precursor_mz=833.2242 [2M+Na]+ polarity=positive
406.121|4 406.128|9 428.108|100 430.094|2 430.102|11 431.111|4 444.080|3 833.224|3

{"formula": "C19H23N3O3S2", "instrument": "Bruker timsTOF Pro 2", "collision_energy": "20 eV", "ccs": "264.8"}
